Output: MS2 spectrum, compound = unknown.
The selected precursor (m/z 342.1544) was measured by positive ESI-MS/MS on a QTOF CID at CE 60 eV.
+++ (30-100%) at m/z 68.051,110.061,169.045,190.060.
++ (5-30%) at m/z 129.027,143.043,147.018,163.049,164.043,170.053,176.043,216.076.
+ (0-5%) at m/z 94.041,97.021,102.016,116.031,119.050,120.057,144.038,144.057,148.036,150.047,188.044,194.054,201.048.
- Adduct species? [M+H]+
- Neutral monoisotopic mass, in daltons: 341.1463
- Give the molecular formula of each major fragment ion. 216.076 C9H9F3N3+; 190.060 C7H7F3N3+; 176.043 C6H5F3N3+; 170.053 C7H6F2N3+; 164.043 C5H5F3N3+; 147.018 C5H2F3N2+; 110.061 C6H8NO+; 68.051 C4H6N+
- For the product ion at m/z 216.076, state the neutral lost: C6H10N2O
- Composition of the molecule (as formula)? C15H18F3N5O
- Write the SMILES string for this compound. Cc1noc(C)c1CN1CCN(c2nccc(C(F)(F)F)n2)CC1
- Substance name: 2-{4-[(3,5-dimethyl-1,2-oxazol-4-yl)methyl]piperazin-1-yl}-4-(trifluoromethyl)pyrimidine
